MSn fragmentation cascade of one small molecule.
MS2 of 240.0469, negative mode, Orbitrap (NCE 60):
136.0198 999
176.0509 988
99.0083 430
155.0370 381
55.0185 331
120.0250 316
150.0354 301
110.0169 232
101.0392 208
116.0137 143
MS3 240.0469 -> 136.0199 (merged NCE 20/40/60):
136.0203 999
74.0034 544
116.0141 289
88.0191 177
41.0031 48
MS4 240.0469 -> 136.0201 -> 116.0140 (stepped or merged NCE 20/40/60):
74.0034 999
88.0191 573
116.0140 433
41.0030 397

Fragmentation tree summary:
C11H8F2NO3- -(C4H5FO2)-> C7H3FNO- -(FH)-> C7H2NO-
Precursor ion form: [M-H]-. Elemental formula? C11H9F2NO3. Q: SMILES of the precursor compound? O=C(O)C1CC(=O)N(c2c(F)cccc2F)C1.
